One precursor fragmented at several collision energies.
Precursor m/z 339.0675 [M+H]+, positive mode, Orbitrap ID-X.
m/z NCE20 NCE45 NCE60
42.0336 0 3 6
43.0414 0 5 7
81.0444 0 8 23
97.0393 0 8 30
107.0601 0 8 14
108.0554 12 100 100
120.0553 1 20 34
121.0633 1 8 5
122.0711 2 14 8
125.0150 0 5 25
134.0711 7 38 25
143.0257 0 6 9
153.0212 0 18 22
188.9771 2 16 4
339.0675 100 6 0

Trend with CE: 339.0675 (C14H16ClN4O2S+) dominant early, 108.0554 (C5H6N3+) dominant late.
Fragments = 188.9771 C7H6ClO2S+, 134.0711 C7H8N3+, 125.0150 C7H6Cl+, 122.0711 C6H8N3+, 120.0553 C6H6N3+, 108.0554 C5H6N3+, 107.0601 C6H7N2+, 81.0444 C4H5N2+
Formula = C14H15ClN4O2S
Smiles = c1(N2CC(NS(=O)(=O)c3ccc(C)c(Cl)c3)C2)cnccn1
